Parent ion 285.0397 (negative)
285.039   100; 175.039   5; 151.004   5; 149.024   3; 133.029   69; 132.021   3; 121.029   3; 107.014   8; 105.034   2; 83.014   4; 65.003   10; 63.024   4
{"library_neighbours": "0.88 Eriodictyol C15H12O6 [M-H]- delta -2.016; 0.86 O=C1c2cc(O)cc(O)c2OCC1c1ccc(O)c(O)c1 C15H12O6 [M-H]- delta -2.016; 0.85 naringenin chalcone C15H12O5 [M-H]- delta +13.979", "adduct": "[M+HCOO]-", "neutral_mass": "240.0423", "candidate_formulas": "C9H9ClN4O2 (+0.4 ppm), C8H17O2PS2 (+3.1 ppm), C14H8O4 (-3.2 ppm), C7H5FN6O3 (+3.3 ppm), C6H10ClFN4O3 (-4.4 ppm); 12 CHNOPSFCl formulas within 5 ppm", "formula": "C14H8O4", "precursor_ion": "C15H9O6-", "name": "danthron", "smiles": "O=C1c2cccc(O)c2C(=O)c2c(O)cccc21", "instrument": "Orbitrap ID-X", "collision_energy": "merged NCE 20/60"}
